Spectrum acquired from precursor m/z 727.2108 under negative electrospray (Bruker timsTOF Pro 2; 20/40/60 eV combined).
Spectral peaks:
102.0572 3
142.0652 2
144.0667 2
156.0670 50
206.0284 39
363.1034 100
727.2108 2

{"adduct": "[2M-H]-", "formula": "C17H20N2O5S", "fragments": "206.0284 C10H8NO2S-; 156.0670 C7H10NO3-", "smiles": "CC(C)(NC(=O)CCNS(=O)(=O)c1ccc2ccccc2c1)C(=O)O"}
